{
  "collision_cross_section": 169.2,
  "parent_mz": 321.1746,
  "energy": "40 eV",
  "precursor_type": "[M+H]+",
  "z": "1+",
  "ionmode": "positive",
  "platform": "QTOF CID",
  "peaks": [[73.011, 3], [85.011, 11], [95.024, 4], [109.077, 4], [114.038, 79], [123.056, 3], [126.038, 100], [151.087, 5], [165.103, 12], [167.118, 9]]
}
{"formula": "C16H24N4OS", "smiles": "C(NCC1CCOC1c1ccnn1CC)c1sc(C)nc1C"}
